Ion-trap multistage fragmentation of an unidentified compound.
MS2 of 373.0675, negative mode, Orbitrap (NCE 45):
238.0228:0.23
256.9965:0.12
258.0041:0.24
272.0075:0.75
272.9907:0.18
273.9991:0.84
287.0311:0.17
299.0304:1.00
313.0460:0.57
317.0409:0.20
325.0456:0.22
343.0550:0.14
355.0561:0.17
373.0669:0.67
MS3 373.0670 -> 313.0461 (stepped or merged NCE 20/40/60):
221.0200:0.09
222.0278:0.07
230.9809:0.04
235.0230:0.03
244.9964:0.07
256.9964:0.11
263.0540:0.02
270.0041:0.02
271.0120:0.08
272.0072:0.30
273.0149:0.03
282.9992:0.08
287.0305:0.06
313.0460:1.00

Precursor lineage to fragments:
C15H13ClF3N4O2- -(C2H4O2)-> C13H9ClF3N4-
ADDUCT	[M-H]-
FORMULA	C15H14ClF3N4O2
SMILES	Cc1[nH]c2c(N3CCOC(CO)C3)c(C#N)c(C(F)(F)F)nc2c1Cl
